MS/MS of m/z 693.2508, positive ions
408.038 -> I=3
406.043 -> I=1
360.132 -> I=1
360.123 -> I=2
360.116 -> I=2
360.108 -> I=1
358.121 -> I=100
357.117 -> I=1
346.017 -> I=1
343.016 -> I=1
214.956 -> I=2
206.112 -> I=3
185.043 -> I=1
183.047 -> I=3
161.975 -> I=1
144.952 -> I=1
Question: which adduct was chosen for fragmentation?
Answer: [2M+Na]+
Question: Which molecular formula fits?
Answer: C16H21N3O3S
Question: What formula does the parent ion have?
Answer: C32H42N6NaO6S2+
Question: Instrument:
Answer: Bruker timsTOF Pro 2
Question: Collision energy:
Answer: 60 eV
Question: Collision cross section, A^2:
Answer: 242.6
